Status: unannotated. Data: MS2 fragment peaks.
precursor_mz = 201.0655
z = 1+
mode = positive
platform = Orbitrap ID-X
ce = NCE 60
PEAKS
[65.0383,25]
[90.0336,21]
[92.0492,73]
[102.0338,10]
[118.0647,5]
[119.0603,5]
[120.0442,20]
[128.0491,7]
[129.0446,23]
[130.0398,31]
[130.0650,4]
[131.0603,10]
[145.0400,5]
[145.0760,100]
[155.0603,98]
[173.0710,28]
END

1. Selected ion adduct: [M+H-H2O]+
2. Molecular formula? C11H10N2O3
3. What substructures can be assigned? carboxylic acid; benzene ring
4. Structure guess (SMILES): O=C(O)CCc1nc2ccccc2[nH]c1=O
